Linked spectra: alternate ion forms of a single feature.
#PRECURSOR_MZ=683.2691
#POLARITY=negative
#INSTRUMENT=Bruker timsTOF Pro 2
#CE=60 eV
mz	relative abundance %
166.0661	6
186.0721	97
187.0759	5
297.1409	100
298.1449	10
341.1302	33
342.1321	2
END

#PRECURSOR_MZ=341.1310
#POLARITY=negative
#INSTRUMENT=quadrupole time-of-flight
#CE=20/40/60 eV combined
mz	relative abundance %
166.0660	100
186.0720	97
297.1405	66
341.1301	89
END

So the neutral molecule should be 342.1382 from 683.2691 as [2M-H]-, 342.1383 from 341.1310 as [M-H]-.
So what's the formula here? C19H19FN2O3
Annotate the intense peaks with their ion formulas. from the [2M-H]- precursor, 341.1302 C19H18FN2O3-, 297.1409 C18H18FN2O-, 186.0721 C12H9FN-, 166.0661 C12H8N-
2D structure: O=C(O)C1CCCN(C(=O)c2cc(C3CC3)nc3ccc(F)cc23)C1
Name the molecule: 1-(2-cyclopropyl-6-fluoroquinoline-4-carbonyl)piperidine-3-carboxylic acid
